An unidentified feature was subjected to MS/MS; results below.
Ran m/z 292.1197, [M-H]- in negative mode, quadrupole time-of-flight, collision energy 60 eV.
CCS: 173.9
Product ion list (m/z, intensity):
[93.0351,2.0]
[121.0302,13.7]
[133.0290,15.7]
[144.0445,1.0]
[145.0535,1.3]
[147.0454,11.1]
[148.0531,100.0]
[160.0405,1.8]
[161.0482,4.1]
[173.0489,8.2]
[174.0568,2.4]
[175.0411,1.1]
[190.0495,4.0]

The [M-H]- assignment implies a neutral mass of 292.1197 + 1.0073 = 293.1270 Da.
There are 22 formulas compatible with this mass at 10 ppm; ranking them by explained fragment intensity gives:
C15H19NO5 +2.2 ppm, 100%
C13H16FN5O2 -6.2 ppm, 100%
C14H20N3O2P -8.0 ppm, 97%
Fragment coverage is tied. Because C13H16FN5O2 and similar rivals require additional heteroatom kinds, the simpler C15H19NO5 is chosen (+2.2 ppm; RDBE 7).
Reading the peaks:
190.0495 C10H8NO3-, loss of C5H10O2
173.0489 C10H7NO2-, loss of C5H11O3
161.0482 C9H7NO2-, loss of C6H11O3
148.0531 C9H8O2-, loss of C6H10NO3
147.0454 C9H7O2-, loss of C6H11NO3
133.0290 C8H5O2-, loss of C7H13NO3
121.0302 C7H5O2-, loss of C8H13NO3
Identified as COc1ccc2c(c1)CC(C(=O)NCC(C)C(=O)O)CO2 (molecular formula C15H19NO5).
